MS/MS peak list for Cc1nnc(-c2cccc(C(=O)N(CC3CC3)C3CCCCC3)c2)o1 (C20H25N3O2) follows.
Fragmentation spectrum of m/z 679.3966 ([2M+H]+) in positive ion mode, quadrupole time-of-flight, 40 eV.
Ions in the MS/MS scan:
S 30-100%: 258.1244 [C14H16N3O2+],340.2021 [C20H26N3O2+]
M 5-30%: 187.0511 [C10H7N2O2+]
W 0-5%: 120.0780,204.0763 [C10H10N3O2+],227.0234
CCS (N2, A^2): 265.7
